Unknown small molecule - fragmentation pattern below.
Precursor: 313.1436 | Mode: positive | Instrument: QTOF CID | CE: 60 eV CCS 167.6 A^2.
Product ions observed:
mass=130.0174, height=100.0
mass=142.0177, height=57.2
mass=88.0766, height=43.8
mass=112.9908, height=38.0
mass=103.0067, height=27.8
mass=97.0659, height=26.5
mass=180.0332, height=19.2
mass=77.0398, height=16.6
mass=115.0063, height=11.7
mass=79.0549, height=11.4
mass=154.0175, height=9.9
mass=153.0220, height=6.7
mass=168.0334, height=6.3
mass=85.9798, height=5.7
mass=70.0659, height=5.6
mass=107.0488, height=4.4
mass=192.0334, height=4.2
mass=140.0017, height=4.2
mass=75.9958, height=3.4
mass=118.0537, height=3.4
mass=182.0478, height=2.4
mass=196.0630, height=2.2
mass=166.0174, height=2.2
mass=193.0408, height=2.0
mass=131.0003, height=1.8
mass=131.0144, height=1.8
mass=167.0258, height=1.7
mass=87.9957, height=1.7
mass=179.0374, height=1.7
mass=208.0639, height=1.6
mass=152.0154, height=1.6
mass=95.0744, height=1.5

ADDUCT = [M+H]+
FORMULA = C14H21ClN4O2
GROUPS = tertiary amine; morpholine; pyrimidine; aryl chloride
SMILES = Clc1cnc(NCC2(N3CCOCC3)CCOCC2)nc1
